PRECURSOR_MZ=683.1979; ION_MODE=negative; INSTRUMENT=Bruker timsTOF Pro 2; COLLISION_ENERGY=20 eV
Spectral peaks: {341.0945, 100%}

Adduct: [2M-H]-
Formula: C18H15FN2O4
Fragments: 341.0945 C18H14FN2O4-
